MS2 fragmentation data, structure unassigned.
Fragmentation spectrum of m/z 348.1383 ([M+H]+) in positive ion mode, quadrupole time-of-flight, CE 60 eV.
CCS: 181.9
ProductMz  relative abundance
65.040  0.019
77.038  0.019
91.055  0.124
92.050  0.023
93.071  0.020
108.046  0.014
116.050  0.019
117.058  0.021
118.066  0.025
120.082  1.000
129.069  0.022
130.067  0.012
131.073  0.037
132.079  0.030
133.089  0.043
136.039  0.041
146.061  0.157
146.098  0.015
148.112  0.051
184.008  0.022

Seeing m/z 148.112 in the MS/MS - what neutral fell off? C7H8N2O3S. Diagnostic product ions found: 91.055 = benzyl/tropylium. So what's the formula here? C17H21N3O3S. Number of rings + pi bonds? 9. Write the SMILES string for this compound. Cc1ccc2c(c1)N(C(=O)c1[nH]c(C)c(S(N)(=O)=O)c1C)CCC2. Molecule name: 2,4-dimethyl-5-(7-methyl-1,2,3,4-tetrahydroquinoline-1-carbonyl)-1H-pyrrole-3-sulfonamide.
